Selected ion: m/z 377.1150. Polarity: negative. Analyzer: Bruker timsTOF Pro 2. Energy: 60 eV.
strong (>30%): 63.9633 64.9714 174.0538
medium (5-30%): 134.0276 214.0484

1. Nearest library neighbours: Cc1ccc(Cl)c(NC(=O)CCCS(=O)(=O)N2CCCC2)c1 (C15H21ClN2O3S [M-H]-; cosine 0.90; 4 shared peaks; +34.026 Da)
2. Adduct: [M-H]-
3. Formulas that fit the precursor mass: C16H21F3N2O3S (-0.6 ppm), C20H23ClO5 (-3.0 ppm), C16H24FO7P (-5.5 ppm), C10H24ClFN6O4S (-7.8 ppm); 140 CHNOPSFCl formulas within 10 ppm
4. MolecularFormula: C16H21F3N2O3S
5. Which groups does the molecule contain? amide; sulfonamide; benzene ring; pyrrolidine; trifluoromethyl
6. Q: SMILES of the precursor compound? Cc1cc(NC(=O)CCCS(=O)(=O)N2CCCC2)cc(C(F)(F)F)c1
